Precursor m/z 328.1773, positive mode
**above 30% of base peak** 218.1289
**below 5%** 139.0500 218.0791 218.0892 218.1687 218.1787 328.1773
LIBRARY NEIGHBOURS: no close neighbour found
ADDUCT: [M+H]+
CANDIDATE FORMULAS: C12H24F3N5S (-1.3 ppm), C17H21N5O2 (+1.5 ppm), C14H25ClF3N3 (+3.4 ppm), C12H22ClN9 (+4.1 ppm), C13H29NO6S (-4.7 ppm); 14 CHNOPSFCl formulas within 5 ppm
FORMULA: C17H21N5O2
SMILES: Cc1cnc(C(=O)N2CCC(COc3ccc(C)nn3)CC2)cn1
INSTRUMENT: Orbitrap ID-X
COLLISION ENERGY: NCE 15%
